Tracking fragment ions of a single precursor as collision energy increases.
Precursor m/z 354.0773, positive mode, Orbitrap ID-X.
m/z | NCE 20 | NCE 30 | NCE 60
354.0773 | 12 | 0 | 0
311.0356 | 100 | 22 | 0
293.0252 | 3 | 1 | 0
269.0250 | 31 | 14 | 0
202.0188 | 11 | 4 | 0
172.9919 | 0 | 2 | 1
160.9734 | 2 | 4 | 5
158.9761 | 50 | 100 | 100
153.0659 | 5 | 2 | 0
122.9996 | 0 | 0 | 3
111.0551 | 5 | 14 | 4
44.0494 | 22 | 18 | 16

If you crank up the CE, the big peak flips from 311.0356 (C14H13Cl2N2O2+) to 158.9761 (C7H5Cl2+).
What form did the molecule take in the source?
[M+H]+
What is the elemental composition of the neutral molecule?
C16H17Cl2N3O2
Elucidated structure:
CC(N)CC(=O)Nc1ccc(=O)n(Cc2ccc(Cl)c(Cl)c2)c1
Q: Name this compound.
3-amino-N-{1-[(3,4-dichlorophenyl)methyl]-6-oxo-1,6-dihydropyridin-3-yl}butanamide
